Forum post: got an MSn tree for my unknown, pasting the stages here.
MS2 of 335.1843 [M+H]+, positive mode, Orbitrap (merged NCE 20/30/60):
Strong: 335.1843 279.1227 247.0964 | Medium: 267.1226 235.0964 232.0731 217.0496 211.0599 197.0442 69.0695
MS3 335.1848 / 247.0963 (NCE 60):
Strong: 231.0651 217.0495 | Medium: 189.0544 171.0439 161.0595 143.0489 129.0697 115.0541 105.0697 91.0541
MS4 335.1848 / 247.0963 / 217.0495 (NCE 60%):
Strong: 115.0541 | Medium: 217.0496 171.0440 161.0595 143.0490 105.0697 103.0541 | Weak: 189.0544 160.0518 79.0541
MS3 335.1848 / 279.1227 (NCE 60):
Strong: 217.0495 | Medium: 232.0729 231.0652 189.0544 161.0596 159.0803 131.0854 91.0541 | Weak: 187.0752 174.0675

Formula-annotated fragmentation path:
C19H27O5+, minus C5H12O gives C14H15O4+, minus C2H6 gives C12H9O4+
C19H27O5+, minus C4H8 gives C15H19O5+
1. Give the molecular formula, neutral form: C19H26O5
2. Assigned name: methyl 10-methoxy-2,2,8,8-tetramethyl-3,4,7,8-tetrahydro-2H,6H-pyrano[3,2-g]chromene-5-carboxylate
3. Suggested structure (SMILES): COC(=O)c1c2c(c(OC)c3c1CCC(C)(C)O3)OC(C)(C)CC2
